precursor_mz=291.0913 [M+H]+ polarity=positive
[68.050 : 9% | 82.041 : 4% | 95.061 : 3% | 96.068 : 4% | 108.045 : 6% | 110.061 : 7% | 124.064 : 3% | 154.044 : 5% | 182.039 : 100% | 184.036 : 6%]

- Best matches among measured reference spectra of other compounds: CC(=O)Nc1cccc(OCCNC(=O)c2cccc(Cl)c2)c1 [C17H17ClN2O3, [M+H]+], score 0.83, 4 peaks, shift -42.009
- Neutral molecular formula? C13H14N4O2S
- Determine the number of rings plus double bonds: 9
- What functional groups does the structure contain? thioether; furan
- Resolved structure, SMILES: n1nc(-c2ccco2)n(C)c1SCc1c(C)noc1C
- Which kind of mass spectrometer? Bruker timsTOF Pro 2
- Collision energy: 40 eV
- CCS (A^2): 163.5
